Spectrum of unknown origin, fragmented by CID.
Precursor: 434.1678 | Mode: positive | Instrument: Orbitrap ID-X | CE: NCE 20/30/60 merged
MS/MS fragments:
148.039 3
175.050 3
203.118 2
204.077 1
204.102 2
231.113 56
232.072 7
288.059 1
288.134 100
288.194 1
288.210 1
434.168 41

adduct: [M+H]+
neutral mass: 433.1613
precursor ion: C22H23F3N3O3+
fragments: 288.134 C15H18N3O3+; 232.072 C11H10N3O3+; 231.113 C13H15N2O2+
formula: C22H22F3N3O3
rdbe: 12
groups: ketone; benzene ring; pyrimidine; trifluoromethyl
smiles: Cn1c2c(c(=O)n(C)c1=O)C(c1ccc(C(F)(F)F)cc1)C1=C(CC(C)(C)CC1=O)N2
